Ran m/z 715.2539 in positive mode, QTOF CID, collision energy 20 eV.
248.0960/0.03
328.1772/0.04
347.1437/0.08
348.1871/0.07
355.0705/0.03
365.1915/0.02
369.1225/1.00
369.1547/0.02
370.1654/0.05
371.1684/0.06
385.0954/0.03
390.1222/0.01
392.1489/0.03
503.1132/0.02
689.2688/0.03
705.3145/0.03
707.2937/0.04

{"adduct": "[2M+Na]+", "neutral_mass": "346.1329", "formula": "C18H19FN2O4"}
